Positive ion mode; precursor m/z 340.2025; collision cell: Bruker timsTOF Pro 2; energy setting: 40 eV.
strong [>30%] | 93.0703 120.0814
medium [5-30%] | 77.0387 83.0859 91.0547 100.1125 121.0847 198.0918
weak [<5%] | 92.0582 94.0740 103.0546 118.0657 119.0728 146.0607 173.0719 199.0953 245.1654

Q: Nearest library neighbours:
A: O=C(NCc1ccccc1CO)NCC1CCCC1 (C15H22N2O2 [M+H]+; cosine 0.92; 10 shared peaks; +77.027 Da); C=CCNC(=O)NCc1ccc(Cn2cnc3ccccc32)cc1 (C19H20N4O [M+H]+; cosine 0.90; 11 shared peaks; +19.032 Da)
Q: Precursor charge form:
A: [M+H]+
Q: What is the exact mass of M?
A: 339.1947
Q: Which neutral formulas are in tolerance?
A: C15H28F3N3S (-1.1 ppm), C20H25N3O2 (+1.6 ppm), C14H27F2N3O4 (-5.1 ppm), C16H31ClFNO3 (-7.2 ppm); 29 CHNOPSFCl formulas within 10 ppm
Q: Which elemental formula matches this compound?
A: C20H25N3O2
Q: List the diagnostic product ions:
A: 91.0547 = benzyl/tropylium, 77.0387 = phenyl
Q: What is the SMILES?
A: O=C(NCc1ccc(Cn2ccccc2=O)cc1)NCC1CCCC1
Q: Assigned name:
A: 3-(cyclopentylmethyl)-1-({4-[(2-oxo-1,2-dihydropyridin-1-yl)methyl]phenyl}methyl)urea
